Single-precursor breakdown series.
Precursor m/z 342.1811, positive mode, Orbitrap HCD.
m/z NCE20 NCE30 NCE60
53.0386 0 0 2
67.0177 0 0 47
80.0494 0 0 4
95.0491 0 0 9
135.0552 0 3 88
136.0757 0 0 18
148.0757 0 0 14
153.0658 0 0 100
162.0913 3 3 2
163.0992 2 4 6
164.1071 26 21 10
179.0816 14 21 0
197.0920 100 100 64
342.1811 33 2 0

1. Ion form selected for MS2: [M+H]+
2. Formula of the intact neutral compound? C19H23N3O3
3. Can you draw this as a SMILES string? COc1ccc2c(c1)CCCN2C(=O)c1n[nH]c2c1CC(C)OC2C
